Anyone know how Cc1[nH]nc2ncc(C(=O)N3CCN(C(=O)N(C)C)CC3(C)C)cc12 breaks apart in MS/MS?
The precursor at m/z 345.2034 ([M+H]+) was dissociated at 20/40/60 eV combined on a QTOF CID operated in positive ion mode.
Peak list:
ms2 = {72.0445: (6, "C3H6NO+"), 78.0339: (3, "C5H4N+"), 98.0968: (7, "C6H12N+"), 105.0448: 9, 121.0765: (3, "C7H9N2+"), 132.0561: (31, "C7H6N3+"), 160.0511: (100, "C8H6N3O+"), 162.0653: (5, "C8H8N3O+"), 203.0932: (8, "C10H11N4O+"), 256.1562: (15, "C14H18N5+"), 300.1448: (3, "C15H18N5O2+"), 345.2035: (31, "C17H25N6O2+")}
Collision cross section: 184.7
